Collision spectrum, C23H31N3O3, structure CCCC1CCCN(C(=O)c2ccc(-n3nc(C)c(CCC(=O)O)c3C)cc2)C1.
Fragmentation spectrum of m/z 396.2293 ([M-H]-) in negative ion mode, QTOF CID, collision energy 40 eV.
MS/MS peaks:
295.175 8
295.183 35 C19H23N2O-
352.238 100 C22H30N3O-
378.218 6 C23H28N3O2-
396.227 13 C23H30N3O3-
Collision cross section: 215.3
